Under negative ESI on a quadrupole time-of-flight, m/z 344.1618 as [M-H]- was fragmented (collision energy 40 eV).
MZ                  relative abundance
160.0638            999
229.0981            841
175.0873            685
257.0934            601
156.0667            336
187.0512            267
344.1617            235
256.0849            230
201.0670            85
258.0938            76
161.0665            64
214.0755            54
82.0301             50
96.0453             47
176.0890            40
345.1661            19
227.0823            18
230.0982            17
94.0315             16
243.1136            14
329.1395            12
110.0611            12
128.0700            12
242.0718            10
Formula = C18H23N3O4
Rdbe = 9
Smiles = COCCN1CC(C(=O)Nc2ccc3c(c2)CCC(=O)N3C)CC1=O
Name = 1-(2-methoxyethyl)-N-(1-methyl-2-oxo-1,2,3,4-tetrahydroquinolin-6-yl)-5-oxopyrrolidine-3-carboxamide
